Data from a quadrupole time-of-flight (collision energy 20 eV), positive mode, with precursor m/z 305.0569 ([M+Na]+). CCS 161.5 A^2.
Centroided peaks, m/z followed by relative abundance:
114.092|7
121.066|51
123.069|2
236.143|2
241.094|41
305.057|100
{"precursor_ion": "C12H14N2NaO4S+", "fragments": "121.066 C8H9O+", "formula": "C12H14N2O4S", "groups": "methoxy; aniline nitrogen; sulfonamide; benzene ring", "smiles": "COc1cccc(CS(=O)(=O)Nc2cc(C)on2)c1"}
